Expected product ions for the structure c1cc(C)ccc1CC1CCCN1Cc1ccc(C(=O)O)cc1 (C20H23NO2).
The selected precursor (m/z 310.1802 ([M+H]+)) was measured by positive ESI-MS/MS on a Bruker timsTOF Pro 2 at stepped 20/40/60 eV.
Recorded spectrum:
77.039=0.106
105.070=0.154
107.050=0.606
131.085=0.058
135.045=0.645
174.128=0.066
204.102=0.053
310.181=1.000
Collision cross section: 174.4
